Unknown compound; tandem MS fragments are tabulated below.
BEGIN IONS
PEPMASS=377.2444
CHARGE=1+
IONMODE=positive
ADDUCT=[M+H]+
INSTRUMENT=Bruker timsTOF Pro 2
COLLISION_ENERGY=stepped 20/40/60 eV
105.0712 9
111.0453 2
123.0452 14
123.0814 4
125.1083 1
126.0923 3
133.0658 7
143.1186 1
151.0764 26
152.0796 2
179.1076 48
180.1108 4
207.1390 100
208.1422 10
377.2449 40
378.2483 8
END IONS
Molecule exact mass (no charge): 376.2362
Assign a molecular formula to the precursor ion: C21H33N2O4+
Note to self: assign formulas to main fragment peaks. 207.1390 C13H19O2+; 179.1076 C11H15O2+; 151.0764 C9H11O2+; 133.0658 C9H9O+; 123.0814 C8H11O+; 105.0712 C8H9+
Suggest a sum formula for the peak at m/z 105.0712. C8H9+
Which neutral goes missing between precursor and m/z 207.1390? C8H14N2O2
Formula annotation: C21H32N2O4
Unsaturation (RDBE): 7
Which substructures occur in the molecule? amide, lactam, benzene ring
Tentative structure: CCOc1ccc(C(C)(C)C(=O)NC2CCC(=O)NC2(C)C)cc1OCC
